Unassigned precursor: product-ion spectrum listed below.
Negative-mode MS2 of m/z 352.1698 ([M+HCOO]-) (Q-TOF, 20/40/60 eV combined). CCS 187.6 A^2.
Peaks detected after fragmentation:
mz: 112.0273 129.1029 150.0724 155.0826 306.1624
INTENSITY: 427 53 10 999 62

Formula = C16H22FN3O2
Smiles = CNC(=O)C(NC(=O)NC1CC1c1ccc(F)cc1)C(C)C
